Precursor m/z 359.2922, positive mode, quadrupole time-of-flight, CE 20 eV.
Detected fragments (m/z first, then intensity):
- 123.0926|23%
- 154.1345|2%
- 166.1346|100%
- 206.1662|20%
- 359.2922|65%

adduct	[M+H]+
formula	C20H34N6
smiles	CCN1CCCC(CN(C)Cc2nccn2C(C)C)C1c1cnn(C)c1
